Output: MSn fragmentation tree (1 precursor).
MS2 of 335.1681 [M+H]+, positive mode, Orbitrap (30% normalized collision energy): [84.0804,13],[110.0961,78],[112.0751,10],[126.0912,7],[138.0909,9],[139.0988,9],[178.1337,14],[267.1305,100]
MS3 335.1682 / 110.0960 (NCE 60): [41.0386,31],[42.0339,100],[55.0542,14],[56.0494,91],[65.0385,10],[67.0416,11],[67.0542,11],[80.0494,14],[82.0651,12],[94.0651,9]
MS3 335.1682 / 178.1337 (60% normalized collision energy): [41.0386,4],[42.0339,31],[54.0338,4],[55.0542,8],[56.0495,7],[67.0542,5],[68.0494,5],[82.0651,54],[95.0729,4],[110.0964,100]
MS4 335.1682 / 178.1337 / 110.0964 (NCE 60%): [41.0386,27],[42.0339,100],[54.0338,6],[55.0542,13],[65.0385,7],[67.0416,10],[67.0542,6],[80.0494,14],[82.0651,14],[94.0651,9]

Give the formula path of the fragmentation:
C17H21F2N4O+, minus C10H9F2N3O gives C7H12N+
C17H21F2N4O+, minus C7H5F2NO gives C10H16N3+, minus C3H4N2 gives C7H12N+
Identify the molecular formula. C17H20F2N4O. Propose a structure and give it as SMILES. CC(C(=O)Nc1ccc(F)c(F)c1)N1CCCC(n2cccn2)C1.
